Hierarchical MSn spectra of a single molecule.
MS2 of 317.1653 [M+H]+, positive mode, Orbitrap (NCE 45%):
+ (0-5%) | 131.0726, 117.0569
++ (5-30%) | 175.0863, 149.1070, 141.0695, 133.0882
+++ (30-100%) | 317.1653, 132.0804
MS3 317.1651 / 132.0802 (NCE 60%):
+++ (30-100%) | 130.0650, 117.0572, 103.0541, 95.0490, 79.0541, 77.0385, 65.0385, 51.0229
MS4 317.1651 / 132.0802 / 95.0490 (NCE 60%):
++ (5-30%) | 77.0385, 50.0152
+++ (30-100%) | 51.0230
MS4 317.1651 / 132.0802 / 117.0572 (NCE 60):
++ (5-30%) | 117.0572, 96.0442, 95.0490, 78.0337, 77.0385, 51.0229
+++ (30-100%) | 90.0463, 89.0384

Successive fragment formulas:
C21H21N2O+, minus C12H11NO gives C9H10N+, minus CH3 gives C8H7N+
Formula: C21H20N2O
Smiles: O=C(Cc1cccc2ccccc12)NCc1ccc(C2CC2)nc1
